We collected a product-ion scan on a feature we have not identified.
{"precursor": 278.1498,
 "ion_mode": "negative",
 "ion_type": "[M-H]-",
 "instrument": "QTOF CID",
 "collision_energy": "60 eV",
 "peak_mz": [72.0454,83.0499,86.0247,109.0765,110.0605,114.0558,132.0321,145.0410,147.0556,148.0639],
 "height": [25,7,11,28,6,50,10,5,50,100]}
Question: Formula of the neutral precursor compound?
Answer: C14H21N3O3
Question: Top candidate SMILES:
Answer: Cc1nn(C)c(C)c1CCC(=O)N(CC(=O)O)C1CC1
Question: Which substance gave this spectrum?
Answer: 2-[N-cyclopropyl-3-(1,3,5-trimethyl-1H-pyrazol-4-yl)propanamido]acetic acid
